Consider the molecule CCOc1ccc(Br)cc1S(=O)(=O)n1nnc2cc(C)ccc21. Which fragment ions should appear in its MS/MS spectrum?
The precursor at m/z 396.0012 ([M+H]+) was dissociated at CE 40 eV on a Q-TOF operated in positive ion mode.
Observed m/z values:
190.917 100 = C5H4BrOS+;
218.911 74 = C6H4BrO2S+;
142.949 36 = C5H4Br+;
204.914 27;
202.916 21 = C6H4BrOS+;
174.921 21 = C5H4BrS+;
138.014 19 = C5H4N3S+;
111.998 11;
137.005 8 = C7H5OS+;
198.939 5;
166.008 5 = C6H4N3OS+;
123.998 4;
96.002 4;
150.013 4 = C6H4N3S+
CCS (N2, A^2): 177.0
